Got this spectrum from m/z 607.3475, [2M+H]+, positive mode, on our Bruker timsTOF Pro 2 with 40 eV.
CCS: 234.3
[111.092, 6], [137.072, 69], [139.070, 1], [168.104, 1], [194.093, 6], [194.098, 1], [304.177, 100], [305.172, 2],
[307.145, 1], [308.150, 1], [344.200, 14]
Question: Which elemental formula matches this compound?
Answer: C15H21N5O2
Question: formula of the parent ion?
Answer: C30H43N10O4+
Question: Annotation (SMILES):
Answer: Cc1nn(C)c(C)c1C(=O)N1CCCCCC1c1ncon1
